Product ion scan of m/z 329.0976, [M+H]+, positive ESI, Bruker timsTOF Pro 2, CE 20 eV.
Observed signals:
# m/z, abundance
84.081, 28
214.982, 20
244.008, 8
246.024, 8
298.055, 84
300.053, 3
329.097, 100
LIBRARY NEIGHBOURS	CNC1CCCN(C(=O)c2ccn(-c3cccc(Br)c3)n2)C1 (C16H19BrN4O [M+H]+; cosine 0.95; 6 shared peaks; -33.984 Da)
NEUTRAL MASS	328.0899
FORMULA	C13H21BrN4O
PRECURSOR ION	C13H22BrN4O+
FRAGMENTS	298.055 C12H17BrN3O+, 246.024 C8H13BrN3O+, 244.008 C8H11BrN3O+, 214.982 C7H8BrN2O+, 84.081 C5H10N+
NEUTRAL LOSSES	CH5N (methylamine) to 298.055
SMILES	C1CC(NC)CN(C(=O)c2[nH]nc(C(C)C)c2Br)C1
